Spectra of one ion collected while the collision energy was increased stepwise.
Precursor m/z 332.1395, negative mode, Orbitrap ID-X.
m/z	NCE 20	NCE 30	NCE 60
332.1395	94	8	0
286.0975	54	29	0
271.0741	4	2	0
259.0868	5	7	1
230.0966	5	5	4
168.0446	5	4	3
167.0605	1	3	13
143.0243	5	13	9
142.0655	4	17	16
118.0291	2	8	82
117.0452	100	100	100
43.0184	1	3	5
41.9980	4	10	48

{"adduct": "[M-H]-", "formula": "C20H19N3O2", "name": "N'-(2-ethoxybenzylidene)-2-methyl-3-quinolinecarbohydrazide", "smiles": "CCOc1ccccc1C=NNC(=O)c1cc2ccccc2nc1C"}
